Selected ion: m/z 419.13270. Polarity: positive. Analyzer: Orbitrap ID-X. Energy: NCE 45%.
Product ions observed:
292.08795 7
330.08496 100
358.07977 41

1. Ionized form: [M+H]+
2. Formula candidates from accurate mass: C20H17F3N4O3 (+0.4 ppm), C11H24Cl2N8O5 (+1.8 ppm), C18H22N6O2S2 (+2.1 ppm), C10H23F5N6O2S2 (+2.4 ppm), C20H20ClF5N2 (+4.6 ppm); 106 CHNOPSFCl formulas within 5 ppm
3. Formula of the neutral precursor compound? C20H17F3N4O3
4. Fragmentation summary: 358.07977 C18H11F3N3O2+; 330.08496 C17H11F3N3O+; 292.08795 C17H11FN3O+
5. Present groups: amide; alcohol; aniline nitrogen; benzene ring; pyrimidine; trifluoromethyl
6. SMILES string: O=C(NCCO)c1cccc(-c2cc(Nc3ccc(OC(F)(F)F)cc3)ncn2)c1
7. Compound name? GNF-5
